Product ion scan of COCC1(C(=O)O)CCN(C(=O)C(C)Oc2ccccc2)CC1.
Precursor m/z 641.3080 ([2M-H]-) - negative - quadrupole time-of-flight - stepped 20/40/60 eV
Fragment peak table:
93.035 (5) [C6H5O-]
96.082 (6) [C6H10N-]
119.050 (13) [C8H7O-]
147.045 (8) [C9H7O2-]
164.071 (4) [C9H10NO2-]
172.111 (3)
320.151 (100) [C17H22NO5-]
